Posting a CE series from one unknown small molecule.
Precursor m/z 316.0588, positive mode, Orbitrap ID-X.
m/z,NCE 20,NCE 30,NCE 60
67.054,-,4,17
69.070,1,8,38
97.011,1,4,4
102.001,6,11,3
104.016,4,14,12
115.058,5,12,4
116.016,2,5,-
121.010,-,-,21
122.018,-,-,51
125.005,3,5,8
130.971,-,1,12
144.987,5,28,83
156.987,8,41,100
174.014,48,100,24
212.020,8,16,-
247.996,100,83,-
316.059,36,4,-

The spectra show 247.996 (C9H11ClNOS2+) as the strongest signal at low energy, with 156.987 (C7H6ClS+) taking its place at high energy.
Question: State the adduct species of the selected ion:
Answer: [M+H]+
Question: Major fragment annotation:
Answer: 247.996 C9H11ClNOS2+, 212.020 C9H10NOS2+, 174.014 C7H9ClNS+, 156.987 C7H6ClS+, 144.987 C6H6ClS+, 130.971 C5H4ClS+, 122.018 C7H6S+, 121.010 C7H5S+
Question: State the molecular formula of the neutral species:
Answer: C14H18ClNOS2
Question: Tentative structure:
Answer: O=C(CSC1CCCC1)N1CCc2sc(Cl)cc2C1
